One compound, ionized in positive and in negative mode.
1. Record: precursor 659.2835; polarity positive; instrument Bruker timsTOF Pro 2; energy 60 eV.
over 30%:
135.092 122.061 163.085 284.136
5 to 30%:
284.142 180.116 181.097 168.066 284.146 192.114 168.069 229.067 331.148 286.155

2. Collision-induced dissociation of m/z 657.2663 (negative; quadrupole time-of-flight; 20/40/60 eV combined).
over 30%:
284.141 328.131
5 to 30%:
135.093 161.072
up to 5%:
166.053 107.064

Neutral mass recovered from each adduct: 329.1381 from 659.2835 as [2M+H]+, 329.1368 from 657.2663 as [2M-H]-.
1. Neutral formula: C17H19N3O4
2. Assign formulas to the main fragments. from the [2M-H]- precursor, 328.131 C17H18N3O4-, 284.141 C16H18N3O2-, 161.072 C9H9N2O-, 135.093 C8H11N2-
3. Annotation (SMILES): O=C(O)C1c2ccoc2CCN1C(=O)Cc1n[nH]c2c1CCCC2
4. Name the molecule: 5-[2-(4,5,6,7-tetrahydro-1H-indazol-3-yl)acetyl]-4H,5H,6H,7H-furo[3,2-c]pyridine-4-carboxylic acid
